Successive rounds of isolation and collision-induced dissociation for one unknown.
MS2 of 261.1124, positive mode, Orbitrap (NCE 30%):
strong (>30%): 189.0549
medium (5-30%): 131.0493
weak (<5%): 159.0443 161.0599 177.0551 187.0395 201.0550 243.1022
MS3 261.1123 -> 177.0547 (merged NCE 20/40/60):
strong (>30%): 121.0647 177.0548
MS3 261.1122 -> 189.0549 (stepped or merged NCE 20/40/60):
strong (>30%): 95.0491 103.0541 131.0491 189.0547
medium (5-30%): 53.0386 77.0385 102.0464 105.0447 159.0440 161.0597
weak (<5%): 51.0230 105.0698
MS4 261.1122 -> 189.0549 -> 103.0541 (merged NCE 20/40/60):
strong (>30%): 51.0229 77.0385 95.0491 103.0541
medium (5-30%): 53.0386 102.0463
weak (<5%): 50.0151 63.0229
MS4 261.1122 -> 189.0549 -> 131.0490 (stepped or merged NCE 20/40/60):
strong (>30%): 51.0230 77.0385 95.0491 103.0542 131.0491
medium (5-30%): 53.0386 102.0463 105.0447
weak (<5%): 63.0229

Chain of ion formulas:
C15H17O4+ -(C5H8O)-> C10H9O3+
C15H17O4+ -(C4H8O)-> C11H9O3+ -(C3H2O3)-> C8H7+
C15H17O4+ -(C4H8O)-> C11H9O3+ -(C2H2O2)-> C9H7O+
- In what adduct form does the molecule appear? [M+H-H2O]+
- MolecularFormula: C15H18O5
- Which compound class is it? Coumarins and derivatives
- Please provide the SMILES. COc1ccc2ccc(=O)oc2c1CC(O)C(C)(C)O
- Proposed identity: Meranzin
